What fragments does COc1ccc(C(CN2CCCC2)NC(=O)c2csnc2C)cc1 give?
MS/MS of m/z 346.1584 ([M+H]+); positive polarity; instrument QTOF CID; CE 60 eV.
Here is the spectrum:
MODERATE (5-30%): 77.039 [C6H5+],79.055 [C6H7+],84.975,91.055 [C7H7+],103.055 [C8H7+],160.076 [C10H10NO+],160.112 [C11H14N+],173.120 [C12H15N+],189.115 [C12H15NO+],204.139 [C13H18NO+]. INTENSE (above 30% of base peak): 105.070 [C8H9+],121.066 [C8H9O+],126.001 [C5H4NOS+],135.081 [C9H11O+],172.113 [C12H14N+].
